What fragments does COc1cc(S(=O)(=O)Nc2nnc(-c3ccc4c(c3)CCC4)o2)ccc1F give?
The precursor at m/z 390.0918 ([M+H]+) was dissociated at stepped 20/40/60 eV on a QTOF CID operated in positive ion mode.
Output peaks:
strong (>30%): 390.0930 [C18H17FN3O4S+] 201.0901 125.0402 [C7H6FO+] 200.0824 95.0295 [C6H4F+] 189.0023 [C7H6FO3S+]
medium (5-30%): 158.0843 [C10H10N2+]
